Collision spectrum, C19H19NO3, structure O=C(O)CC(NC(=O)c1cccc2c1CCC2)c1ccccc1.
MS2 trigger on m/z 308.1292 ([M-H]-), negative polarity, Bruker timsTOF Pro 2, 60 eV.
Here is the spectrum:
m/z	Abund	Annotation
117.071	1.00	C9H9-
142.068	0.19	C10H8N-
160.077	0.37	C10H10NO-
